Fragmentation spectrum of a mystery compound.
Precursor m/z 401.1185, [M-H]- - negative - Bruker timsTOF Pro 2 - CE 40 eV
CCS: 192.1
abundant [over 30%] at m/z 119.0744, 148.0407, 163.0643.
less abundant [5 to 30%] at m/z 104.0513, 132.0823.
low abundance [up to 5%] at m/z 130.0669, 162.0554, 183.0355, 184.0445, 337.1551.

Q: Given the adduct [M-H]-, what is the neutral mass? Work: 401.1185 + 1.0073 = 402.1258 Da.
176 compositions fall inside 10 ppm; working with C20H22N2O5S (+2.1 ppm; RDBE 11).
Going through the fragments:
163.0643 C9H9NO2-, loss of C11H12NO3S
148.0407 C8H6NO2-, loss of C12H15NO3S
132.0823 C9H10N-, loss of C11H11NO5S
119.0744 C8H9N-, loss of C12H12NO5S
104.0513 C7H6N-, loss of C13H15NO5S
Cleavage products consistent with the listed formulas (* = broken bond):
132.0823 *N1CCCc2ccccc21
We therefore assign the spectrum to CCNS(=O)(=O)c1ccc(C(=O)OCC(=O)N2CCCc3ccccc32)cc1, a compound of formula C20H22N2O5S.
